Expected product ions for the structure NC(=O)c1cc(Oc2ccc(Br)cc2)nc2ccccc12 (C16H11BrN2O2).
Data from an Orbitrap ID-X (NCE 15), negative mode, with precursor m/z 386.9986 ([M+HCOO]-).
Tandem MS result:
m/z 41.9979;44|44.9975;100|340.9912;79
